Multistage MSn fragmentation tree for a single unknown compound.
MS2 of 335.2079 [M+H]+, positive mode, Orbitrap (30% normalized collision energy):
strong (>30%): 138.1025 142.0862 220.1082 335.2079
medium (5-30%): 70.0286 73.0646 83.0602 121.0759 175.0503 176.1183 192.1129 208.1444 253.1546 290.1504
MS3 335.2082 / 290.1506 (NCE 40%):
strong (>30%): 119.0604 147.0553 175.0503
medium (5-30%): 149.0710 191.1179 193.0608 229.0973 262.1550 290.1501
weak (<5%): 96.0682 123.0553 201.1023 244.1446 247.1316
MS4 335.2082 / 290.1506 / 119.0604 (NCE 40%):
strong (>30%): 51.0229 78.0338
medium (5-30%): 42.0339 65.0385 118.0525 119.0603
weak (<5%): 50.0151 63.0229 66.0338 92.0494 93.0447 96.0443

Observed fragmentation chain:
C17H27N4O3+, minus C2H7N gives C15H20N3O3+, minus C8H13NO3 gives C7H7N2+
{"formula": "C17H26N4O3", "smiles": "N1(C(=O)C2CC(=O)N(CC)C2c2nccn2C)CCOC(C)(C)C1", "name": "(4S,5S)-4-(2,2-dimethylmorpholine-4-carbonyl)-1-ethyl-5-(1-methyl-1H-imidazol-2-yl)pyrrolidin-2-one"}
